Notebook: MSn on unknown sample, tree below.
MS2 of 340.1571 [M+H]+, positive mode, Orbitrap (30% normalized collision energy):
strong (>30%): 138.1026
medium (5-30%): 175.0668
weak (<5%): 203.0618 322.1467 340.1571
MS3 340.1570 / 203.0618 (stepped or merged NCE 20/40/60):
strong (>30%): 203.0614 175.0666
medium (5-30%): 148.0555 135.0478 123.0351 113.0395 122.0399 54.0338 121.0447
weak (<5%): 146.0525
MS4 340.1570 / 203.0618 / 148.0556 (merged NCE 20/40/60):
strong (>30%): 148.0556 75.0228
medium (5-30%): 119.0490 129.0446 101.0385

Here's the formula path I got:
C18H19FN5O+, minus C7H11N3 gives C11H8FN2O+, minus C2HNO gives C9H7FN+
Formula	C18H18FN5O
Smiles	O=C(Cc1ccn(-c2ccc(F)cc2)n1)Nc1cc2n(n1)CCCC2
